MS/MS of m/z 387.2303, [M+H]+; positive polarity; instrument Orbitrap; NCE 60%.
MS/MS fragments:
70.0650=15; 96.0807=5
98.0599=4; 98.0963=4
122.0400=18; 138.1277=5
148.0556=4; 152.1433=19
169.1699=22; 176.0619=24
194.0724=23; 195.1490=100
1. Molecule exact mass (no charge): 386.2230
2. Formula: C20H27FN6O
3. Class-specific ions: 70.0650 = pyrrolinium (proline/pyrrolidine immonium)
4. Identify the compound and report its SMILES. C1(C2CCN(C(=O)NCc3nc(-c4ccc(F)cc4)n[nH]3)C2)CCN(C)CC1
